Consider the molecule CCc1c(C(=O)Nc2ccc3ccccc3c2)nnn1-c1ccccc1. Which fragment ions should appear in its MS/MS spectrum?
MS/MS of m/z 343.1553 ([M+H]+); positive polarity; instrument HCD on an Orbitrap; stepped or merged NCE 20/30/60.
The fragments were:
above 30% of base peak: m/z 132.0807
5-30%: m/z 95.0492, 144.0807, 146.0963, 172.0757, 198.0912, 315.1494
